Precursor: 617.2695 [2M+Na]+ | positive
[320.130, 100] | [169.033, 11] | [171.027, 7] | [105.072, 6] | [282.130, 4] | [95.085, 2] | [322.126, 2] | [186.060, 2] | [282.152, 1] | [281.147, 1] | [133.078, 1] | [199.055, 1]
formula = C15H23NO3S
fragments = 320.130 C15H23NNaO3S+, 169.033 C8H9O2S+
smiles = Cc1ccc(S(=O)(=O)NC2CCCCCC2O)c(C)c1
instrument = Bruker timsTOF Pro 2
collision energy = 60 eV
ccs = 249.1
